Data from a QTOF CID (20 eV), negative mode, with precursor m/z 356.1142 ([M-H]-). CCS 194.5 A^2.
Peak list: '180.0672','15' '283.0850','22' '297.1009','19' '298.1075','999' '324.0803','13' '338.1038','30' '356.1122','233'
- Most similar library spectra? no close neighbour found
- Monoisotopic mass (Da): 357.1212
- Formula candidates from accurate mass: C19H19NO6 (+0.7 ppm), C15H16ClN9 (-0.7 ppm), C12H25ClFN5S2 (-2.6 ppm), C13H20N5O5P (+3.6 ppm), C13H21F2NO8 (-5.7 ppm); 75 CHNOPSFCl formulas within 10 ppm
- what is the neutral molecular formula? C19H19NO6
- Which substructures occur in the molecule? carboxylic acid, amide, methoxy, benzene ring
- Annotation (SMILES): COc1ccc(C(=O)NC2COc3ccccc3C2)cc1OCC(=O)O
- Which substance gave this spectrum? 2-{5-[(3,4-dihydro-2H-1-benzopyran-3-yl)carbamoyl]-2-methoxyphenoxy}acetic acid
